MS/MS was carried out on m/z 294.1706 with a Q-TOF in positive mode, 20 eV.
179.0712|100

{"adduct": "[M+H]+", "candidate_formulas": "C16H23NO4 (+2.1 ppm), C11H24ClN5O2 (+5.0 ppm), C13H27NO4S (-9.4 ppm); 14 CHNOPSFCl formulas within 10 ppm", "formula": "C16H23NO4", "fragments": "179.0712 C10H11O3+", "smiles": "COc1cc(CNCC2(O)CCCC2)cc2c1OCCO2"}
